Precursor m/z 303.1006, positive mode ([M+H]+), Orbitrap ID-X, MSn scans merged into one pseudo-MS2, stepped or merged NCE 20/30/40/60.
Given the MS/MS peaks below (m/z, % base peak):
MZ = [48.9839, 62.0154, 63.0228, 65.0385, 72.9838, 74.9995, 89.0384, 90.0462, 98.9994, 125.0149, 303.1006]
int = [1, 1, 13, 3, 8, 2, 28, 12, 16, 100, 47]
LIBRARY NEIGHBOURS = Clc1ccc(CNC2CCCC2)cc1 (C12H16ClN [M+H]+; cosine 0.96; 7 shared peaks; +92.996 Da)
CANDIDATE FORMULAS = C11H20ClFO6 (+0.3 ppm), C15H15ClN4O (-0.4 ppm), C7H17Cl2FN8 (-1.3 ppm); 29 CHNOPSFCl formulas within 5 ppm
FORMULA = C15H15ClN4O
FRAGMENTS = 125.0149 C7H6Cl+, 90.0462 C7H6+, 89.0384 C7H5+
DIAGNOSTIC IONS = 125.0149 = chlorobenzyl
RDBE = 10
SMILES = CCCc1nnc2c(=O)n(Cc3ccc(Cl)cc3)ccn12
